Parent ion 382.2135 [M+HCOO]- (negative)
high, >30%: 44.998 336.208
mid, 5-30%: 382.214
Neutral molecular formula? C21H27N3O. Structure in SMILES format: C1CCCC(CNC(=O)C2CC2c2c[nH]cn2)(Cc2ccccc2)C1. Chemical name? rac-(1R,2R)-N-[(1-benzylcyclohexyl)methyl]-2-(1H-imidazol-4-yl)cyclopropane-1-carboxamide. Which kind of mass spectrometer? Orbitrap ID-X. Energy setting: NCE 15.
